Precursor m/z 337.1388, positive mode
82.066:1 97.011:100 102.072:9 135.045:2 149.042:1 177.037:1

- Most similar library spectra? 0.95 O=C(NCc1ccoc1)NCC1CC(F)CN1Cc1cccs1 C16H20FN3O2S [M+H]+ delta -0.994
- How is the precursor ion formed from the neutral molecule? [M+H]+
- Neutral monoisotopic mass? 336.1308
- What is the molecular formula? C17H21FN2O2S
- Lost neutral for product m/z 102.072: C12H13NO2S
- What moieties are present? amide, tertiary amine, pyrrolidine, furan, thiophene
- Resolved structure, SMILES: O=C(CCc1ccoc1)NCC1CC(F)CN1Cc1cccs1
- Proposed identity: N-{[(2S,4S)-4-fluoro-1-[(thiophen-2-yl)methyl]pyrrolidin-2-yl]methyl}-3-(furan-3-yl)propanamide
- Instrument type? Bruker timsTOF Pro 2
- Which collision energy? 40 eV
- Collision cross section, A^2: 174.1
